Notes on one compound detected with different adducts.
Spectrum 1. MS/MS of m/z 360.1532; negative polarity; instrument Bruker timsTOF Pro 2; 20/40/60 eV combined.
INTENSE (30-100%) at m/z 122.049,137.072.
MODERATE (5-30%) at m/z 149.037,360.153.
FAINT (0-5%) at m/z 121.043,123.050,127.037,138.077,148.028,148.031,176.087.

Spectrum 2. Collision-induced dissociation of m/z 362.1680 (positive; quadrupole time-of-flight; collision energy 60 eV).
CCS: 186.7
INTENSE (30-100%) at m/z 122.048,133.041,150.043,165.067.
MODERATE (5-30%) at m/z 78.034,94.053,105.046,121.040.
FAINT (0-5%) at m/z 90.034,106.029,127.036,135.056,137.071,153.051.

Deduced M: 361.1605 from 360.1532 as [M-H]-, 361.1607 from 362.1680 as [M+H]+.
{"formula": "C19H21F2N3O2", "fragments": "from the [M+H]+ precursor, 165.067 C8H9N2O2+, 150.043 C7H6N2O2+, 127.036 C7H5F2+, 90.034 C6H4N+, 78.034 C5H4N+", "smiles": "COc1ccc(NC(=O)N2CCCC(c3cc(F)ccc3F)C2)c(C)n1"}
